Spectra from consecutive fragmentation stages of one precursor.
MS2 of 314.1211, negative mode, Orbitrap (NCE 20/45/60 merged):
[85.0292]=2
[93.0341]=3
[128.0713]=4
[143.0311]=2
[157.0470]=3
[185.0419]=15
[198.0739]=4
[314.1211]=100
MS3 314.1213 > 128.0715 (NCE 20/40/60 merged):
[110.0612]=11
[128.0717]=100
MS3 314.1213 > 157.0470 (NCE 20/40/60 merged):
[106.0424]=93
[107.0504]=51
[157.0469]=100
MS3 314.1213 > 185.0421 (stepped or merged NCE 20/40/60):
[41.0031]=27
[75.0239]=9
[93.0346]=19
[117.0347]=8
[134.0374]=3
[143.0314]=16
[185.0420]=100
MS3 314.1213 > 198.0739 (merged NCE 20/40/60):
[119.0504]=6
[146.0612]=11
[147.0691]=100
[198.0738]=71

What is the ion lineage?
C15H18F2NO4- -(C9H8F2O2)-> C6H10NO2-
C15H18F2NO4- -(C7H11NO3)-> C8H7F2O-
C15H18F2NO4- -(C6H11NO2)-> C9H7F2O2-
C15H18F2NO4- -(C5H8O3)-> C10H10F2NO-
Question: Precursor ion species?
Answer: [M-H]-
Question: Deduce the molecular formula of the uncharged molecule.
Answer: C15H19F2NO4
Question: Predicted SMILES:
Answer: O=C(O)CCCN1CCOC(c2ccc(OC(F)F)cc2)C1
